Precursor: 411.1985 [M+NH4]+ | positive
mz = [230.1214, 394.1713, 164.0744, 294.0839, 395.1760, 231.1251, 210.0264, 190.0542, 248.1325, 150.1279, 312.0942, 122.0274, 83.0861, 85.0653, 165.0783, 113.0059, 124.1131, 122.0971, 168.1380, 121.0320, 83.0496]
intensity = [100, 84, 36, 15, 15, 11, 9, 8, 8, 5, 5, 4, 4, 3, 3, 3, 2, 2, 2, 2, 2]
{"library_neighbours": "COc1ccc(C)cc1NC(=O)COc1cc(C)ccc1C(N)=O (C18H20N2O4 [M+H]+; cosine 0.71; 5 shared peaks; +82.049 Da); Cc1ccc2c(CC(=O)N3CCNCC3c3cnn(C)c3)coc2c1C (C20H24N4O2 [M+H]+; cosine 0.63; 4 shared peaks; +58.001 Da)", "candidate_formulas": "C17H31NO5S2 (+0.8 ppm), C10H29ClN7O5P (-2.4 ppm), C18H27N5OS2 (-2.6 ppm), C14H30ClF2N3O3S (-4.5 ppm), C16H26F2N3O4P (+4.5 ppm); 100 CHNOPSFCl formulas within 10 ppm", "formula": "C17H31NO5S2", "fragments": "394.1713 C17H32NO5S2+; 230.1214 C11H20NO2S+; 164.0744 C6H14NO2S+", "smiles": "C1CCCC(S(=O)(=O)C(C(=O)N2CCC(C)S(=O)(=O)CC2)C(C)C)C1", "name": "4-[2-(cyclohexanesulfonyl)-3-methylbutanoyl]-7-methyl-1lambda6,4-thiazepane-1,1-dione", "instrument": "Bruker timsTOF Pro 2", "collision_energy": "20/40/60 eV combined", "ccs": "276.4"}
